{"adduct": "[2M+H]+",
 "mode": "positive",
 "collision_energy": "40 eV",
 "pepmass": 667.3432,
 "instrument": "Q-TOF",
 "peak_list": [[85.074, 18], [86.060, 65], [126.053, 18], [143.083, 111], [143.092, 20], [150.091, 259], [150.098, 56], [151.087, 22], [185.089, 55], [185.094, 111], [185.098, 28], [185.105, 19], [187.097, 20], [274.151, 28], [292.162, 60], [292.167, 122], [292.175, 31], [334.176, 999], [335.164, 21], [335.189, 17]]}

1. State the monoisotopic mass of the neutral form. 333.1689
2. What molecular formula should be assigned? C17H23N3O4
3. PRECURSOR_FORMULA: C34H47N6O8+
4. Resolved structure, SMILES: c1cc(OCC)ccc1N1CC(C(=O)NCCNC(C)=O)CC1=O
